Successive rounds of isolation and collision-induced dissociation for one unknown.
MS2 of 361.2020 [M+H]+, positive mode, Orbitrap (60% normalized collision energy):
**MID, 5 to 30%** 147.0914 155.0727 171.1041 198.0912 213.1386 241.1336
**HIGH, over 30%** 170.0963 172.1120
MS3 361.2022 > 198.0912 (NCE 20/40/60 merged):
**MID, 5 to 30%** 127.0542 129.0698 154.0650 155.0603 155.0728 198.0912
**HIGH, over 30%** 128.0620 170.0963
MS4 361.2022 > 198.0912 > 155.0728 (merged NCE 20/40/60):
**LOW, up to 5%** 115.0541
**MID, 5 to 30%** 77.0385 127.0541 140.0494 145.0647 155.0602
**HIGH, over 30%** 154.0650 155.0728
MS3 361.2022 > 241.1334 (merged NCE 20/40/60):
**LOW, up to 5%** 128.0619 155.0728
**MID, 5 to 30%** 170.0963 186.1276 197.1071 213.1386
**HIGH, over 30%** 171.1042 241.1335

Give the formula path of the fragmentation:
C22H25N4O+ -(C9H13N3)-> C13H12NO+ -(C2H3O)-> C11H9N+
C22H25N4O+ -(C7H8N2)-> C15H17N2O+
formula	C22H24N4O
name	2,6,8-TRIMETHYL-4-[4-(PYRIDIN-2-YL)PIPERAZINE-1-CARBONYL]QUINOLINE
smiles	Cc1cc(C)c2nc(C)cc(C(=O)N3CCN(c4ccccn4)CC3)c2c1
